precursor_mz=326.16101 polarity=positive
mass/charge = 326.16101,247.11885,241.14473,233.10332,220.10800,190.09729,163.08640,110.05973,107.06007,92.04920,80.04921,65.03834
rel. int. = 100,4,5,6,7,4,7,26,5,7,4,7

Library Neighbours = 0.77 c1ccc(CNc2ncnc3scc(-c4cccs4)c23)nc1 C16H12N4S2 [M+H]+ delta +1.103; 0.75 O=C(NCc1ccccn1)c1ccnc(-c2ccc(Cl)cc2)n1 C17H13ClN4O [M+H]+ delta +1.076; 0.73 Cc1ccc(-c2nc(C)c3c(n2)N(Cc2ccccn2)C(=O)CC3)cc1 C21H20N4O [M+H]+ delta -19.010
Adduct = [M+H]+
Formula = C17H19N5O2
Fragments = 247.11885 C12H15N4O2+, 233.10332 C11H13N4O2+, 220.10800 C11H14N3O2+, 190.09729 C10H12N3O+, 107.06007 C6H7N2+, 92.04920 C6H6N+, 80.04921 C5H6N+
Smiles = CCc1cnc2c(c1NCc1ccccn1)c(=O)n(C)c(=O)n2C
Instrument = Orbitrap ID-X
Collision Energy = merged NCE 20/45/60
